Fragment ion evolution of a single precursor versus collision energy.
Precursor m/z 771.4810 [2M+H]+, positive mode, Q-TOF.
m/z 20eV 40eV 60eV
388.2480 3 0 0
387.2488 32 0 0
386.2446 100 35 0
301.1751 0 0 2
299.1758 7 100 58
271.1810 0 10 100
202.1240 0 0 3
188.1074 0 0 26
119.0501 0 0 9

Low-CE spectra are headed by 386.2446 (C22H32N3O3+); high-CE spectra are headed by 271.1810 (C17H23N2O+).
Q: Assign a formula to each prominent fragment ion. 386.2446 C22H32N3O3+, 299.1758 C18H23N2O2+, 271.1810 C17H23N2O+, 188.1074 C12H14NO+
Neutral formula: C22H31N3O3
Best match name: 4-(1-{3-[(pyrrolidin-1-yl)methyl]benzoyl}piperidine-2-carbonyl)morpholine
2D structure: O=C(C1CCCCN1C(=O)c1cccc(CN2CCCC2)c1)N1CCOCC1
